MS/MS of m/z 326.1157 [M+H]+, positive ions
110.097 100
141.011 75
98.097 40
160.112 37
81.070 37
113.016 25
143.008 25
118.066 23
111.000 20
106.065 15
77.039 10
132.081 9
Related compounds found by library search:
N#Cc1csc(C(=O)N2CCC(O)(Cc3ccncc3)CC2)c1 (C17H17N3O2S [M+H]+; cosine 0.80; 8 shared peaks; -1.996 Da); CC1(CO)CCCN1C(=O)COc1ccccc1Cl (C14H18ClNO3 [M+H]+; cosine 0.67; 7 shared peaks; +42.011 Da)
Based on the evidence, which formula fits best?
C16H20ClNO4
Product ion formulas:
141.011 C7H6ClO+, 110.097 C7H12N+, 98.097 C6H12N+
Which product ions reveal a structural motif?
77.039 = phenyl
What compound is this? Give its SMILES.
COC(=O)C1(NC(=O)COc2ccc(Cl)cc2)CCCCC1
Which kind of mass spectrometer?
Bruker timsTOF Pro 2
Which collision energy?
40 eV
CCS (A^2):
175.3
